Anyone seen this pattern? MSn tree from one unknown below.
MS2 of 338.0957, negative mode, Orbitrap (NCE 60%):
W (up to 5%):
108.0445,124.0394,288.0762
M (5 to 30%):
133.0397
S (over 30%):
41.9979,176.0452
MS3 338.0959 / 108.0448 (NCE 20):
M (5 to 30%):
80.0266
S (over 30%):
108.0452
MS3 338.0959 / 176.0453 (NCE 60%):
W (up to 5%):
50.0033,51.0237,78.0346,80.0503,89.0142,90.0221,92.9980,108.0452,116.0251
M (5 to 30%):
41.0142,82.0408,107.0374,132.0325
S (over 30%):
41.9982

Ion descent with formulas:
C18H16N3O2S-, minus C12H10N2OS gives C6H6NO-
ADDUCT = [M-H]-
FORMULA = C18H17N3O2S
SMILES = Cc1ccc(-c2nc(NC(=O)c3ccc(=O)n(C)c3)sc2C)cc1
